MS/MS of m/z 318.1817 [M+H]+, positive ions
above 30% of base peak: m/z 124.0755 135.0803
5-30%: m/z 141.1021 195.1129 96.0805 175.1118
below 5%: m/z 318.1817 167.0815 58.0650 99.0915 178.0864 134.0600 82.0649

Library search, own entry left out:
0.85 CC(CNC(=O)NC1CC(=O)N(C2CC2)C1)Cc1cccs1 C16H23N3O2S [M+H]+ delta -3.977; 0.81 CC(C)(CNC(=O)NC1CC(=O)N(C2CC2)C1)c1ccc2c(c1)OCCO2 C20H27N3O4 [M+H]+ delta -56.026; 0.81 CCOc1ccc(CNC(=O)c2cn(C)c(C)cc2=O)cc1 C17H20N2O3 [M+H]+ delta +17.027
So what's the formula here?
C17H23N3O3
Main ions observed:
195.1129 C10H15N2O2+; 141.1021 C7H13N2O+; 135.0803 C9H11O+; 124.0755 C7H10NO+; 96.0805 C6H10N+
Structure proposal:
C1C(=O)N(C2CC2)CC1NC(=O)NCc1cc(C)cc(OC)c1
Which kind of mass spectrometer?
Orbitrap ID-X
CE:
20% (normalized)
